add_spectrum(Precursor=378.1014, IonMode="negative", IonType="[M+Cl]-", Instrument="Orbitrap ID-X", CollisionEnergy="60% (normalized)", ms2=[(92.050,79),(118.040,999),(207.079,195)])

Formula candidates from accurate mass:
C21H17N3O2 (-0.2 ppm), C14H17N9S (-2.2 ppm), C11H23FN3O6P (+3.3 ppm); 30 CHNOPSFCl formulas within 5 ppm
Elemental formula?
C21H17N3O2
Product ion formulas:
92.050 C6H6N-
Please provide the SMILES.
c1cc(NCc2ccc3c(c2)OCO3)cc(-c2nc3ccccc3[nH]2)c1
